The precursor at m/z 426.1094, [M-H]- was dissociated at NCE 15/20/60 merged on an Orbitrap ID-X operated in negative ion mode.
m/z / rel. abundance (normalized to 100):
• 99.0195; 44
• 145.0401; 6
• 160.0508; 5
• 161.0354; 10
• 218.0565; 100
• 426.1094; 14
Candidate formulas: C24H17N3O5 (-0.3 ppm), C13H28ClFNO9P (-1.8 ppm), C15H26ClN3O7S (-3.1 ppm), C13H26Cl2F3N5OS (-4.8 ppm); 114 CHNOPSFCl formulas within 5 ppm. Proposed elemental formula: C24H17N3O5. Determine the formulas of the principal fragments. 218.0565 C10H8N3O3-; 160.0508 C8H6N3O-; 145.0401 C8H5N2O-. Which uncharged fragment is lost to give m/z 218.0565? C14H8O2. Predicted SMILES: O=C(COC(=O)Cc1coc2ccc3ccccc3c12)Nc1nnc(-c2ccccc2)o1. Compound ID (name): LtaS-IN-1.
